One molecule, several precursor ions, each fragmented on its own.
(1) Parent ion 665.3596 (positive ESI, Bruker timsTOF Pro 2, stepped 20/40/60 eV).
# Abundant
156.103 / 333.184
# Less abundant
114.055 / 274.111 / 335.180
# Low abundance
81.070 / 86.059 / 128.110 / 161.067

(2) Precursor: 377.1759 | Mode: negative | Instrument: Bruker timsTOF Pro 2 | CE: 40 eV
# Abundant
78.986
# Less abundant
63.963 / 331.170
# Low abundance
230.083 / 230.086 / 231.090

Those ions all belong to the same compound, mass 332.1762 from 665.3596 as [2M+H]+, 332.1777 from 377.1759 as [M+HCOO]-.
{"formula": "C15H28N2O4S", "fragments": "from the [2M+H]+ precursor, 333.184 C15H29N2O4S+, 274.111 C12H20NO4S+, 156.103 C8H14NO2+, 114.055 C5H8NO2+, 81.070 C6H9+", "smiles": "CC(C)NC(=O)CCCC(=O)NC1CCCC(S(C)(=O)=O)C1"}
